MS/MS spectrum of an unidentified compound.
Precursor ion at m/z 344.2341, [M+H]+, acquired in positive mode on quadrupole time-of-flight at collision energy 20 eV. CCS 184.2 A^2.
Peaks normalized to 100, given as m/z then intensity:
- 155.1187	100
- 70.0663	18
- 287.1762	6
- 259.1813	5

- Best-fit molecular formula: C20H29N3O2
- Structure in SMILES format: Cc1ccc(CC(C)NC(=O)N2CCCC2C(=O)NC2CC2)c(C)c1
- Known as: N2-cyclopropyl-N1-[1-(2,4-dimethylphenyl)propan-2-yl]pyrrolidine-1,2-dicarboxamide
